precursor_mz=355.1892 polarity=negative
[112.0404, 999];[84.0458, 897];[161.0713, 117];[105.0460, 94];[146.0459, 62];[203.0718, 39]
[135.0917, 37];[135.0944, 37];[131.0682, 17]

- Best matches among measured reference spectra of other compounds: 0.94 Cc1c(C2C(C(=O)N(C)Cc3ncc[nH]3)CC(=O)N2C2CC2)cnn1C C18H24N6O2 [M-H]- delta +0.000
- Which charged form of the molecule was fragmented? [M-H]-
- Formulas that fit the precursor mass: C18H24N6O2 (+1.1 ppm), C23H26F2O (+3.7 ppm), C26H25F (+6.9 ppm), C15H28N6O2S (-8.3 ppm), C19H29FO5 (-9.6 ppm); 49 CHNOPSFCl formulas within 10 ppm
- State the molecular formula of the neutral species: C18H24N6O2
- Rings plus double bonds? 10
- Give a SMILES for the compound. Cc1c(C2C(C(=O)N(C)Cc3cc[nH]n3)CC(=O)N2C2CC2)cnn1C
- Which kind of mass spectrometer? Bruker timsTOF Pro 2
- Energy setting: 60 eV
- Collision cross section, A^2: 182.7
